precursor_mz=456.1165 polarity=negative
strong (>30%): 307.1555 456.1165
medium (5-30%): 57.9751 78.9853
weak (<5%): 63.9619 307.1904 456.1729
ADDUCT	[M-H]-
FORMULA	C21H23N5O3S2
FRAGMENTS	78.9853 CH3O2S-; 57.9751 CNS-
SMILES	O=C(c1ccc(NC2=NC3CS(=O)(=O)CC3S2)cc1)N1CCN(c2ccccn2)CC1
INSTRUMENT	Orbitrap ID-X
COLLISION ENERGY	NCE 20%
